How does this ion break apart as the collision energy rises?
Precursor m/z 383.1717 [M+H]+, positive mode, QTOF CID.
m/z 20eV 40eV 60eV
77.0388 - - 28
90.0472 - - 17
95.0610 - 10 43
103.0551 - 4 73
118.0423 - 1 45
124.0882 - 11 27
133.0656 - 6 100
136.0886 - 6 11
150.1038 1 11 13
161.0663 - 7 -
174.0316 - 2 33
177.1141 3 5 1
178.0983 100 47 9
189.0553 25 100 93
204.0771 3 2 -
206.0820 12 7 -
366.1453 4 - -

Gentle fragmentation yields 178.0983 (C9H12N3O+) as the main ion, while stronger fragmentation makes 133.0656 (C9H9O+) the main ion.
Fragments	206.0820 C11H12NO3+; 189.0553 C11H9O3+; 178.0983 C9H12N3O+; 174.0316 C8H4N3O2+; 150.1038 C8H12N3+; 136.0886 C7H10N3+; 133.0656 C9H9O+; 124.0882 C6H10N3+
Formula	C20H22N4O4
Smiles	COc1cccc2c(C)c(C(=O)NC3CCC(=O)NC3c3cnn(C)c3)oc12
